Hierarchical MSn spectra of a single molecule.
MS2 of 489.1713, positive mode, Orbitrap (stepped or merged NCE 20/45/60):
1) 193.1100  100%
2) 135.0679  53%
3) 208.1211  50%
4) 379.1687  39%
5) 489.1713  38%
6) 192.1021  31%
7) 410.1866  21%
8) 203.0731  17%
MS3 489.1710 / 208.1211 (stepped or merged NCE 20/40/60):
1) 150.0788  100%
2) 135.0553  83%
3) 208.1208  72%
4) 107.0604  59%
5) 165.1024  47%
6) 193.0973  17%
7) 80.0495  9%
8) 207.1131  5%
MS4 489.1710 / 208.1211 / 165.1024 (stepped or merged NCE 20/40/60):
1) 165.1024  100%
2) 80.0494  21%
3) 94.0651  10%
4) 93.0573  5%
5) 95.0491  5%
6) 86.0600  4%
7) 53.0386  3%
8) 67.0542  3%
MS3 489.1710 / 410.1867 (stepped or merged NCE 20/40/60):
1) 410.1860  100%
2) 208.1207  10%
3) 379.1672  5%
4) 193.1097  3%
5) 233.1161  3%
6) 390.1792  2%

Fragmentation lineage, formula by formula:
C22H26FN6O4S+, minus CH3O2S gives C21H23FN6O2+
Q: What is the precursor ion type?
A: [M+H]+
Q: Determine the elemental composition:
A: C22H25FN6O4S
Q: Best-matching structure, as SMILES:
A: COc1cc(N2CCOCC2)ccc1Nc1ncc(F)c(Nc2ccccc2NS(C)(=O)=O)n1
